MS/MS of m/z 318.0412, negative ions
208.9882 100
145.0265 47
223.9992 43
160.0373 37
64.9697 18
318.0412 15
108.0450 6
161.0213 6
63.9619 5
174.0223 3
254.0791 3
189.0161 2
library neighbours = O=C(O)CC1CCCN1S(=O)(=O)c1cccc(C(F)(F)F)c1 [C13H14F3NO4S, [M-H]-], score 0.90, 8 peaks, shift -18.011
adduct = [M-H]-
neutral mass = 319.0490
formula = C13H12F3NO3S
smiles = c1c(C(F)(F)F)cccc1S(=O)(=O)NCCc1ccoc1
instrument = Orbitrap ID-X
collision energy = 45% (normalized)
